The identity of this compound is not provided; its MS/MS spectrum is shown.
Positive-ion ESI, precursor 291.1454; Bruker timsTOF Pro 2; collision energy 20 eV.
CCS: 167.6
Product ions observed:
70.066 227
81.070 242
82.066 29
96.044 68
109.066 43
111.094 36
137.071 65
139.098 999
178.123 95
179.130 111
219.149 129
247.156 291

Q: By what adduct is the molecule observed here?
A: [M+H]+
Q: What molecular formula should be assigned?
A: C14H18N4O3
Q: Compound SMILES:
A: O=C(O)c1cn(C2CCN(C(=O)C3CC=CCC3)C2)nn1
Q: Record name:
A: 1-[1-(cyclohex-3-ene-1-carbonyl)pyrrolidin-3-yl]-1H-1,2,3-triazole-4-carboxylic acid
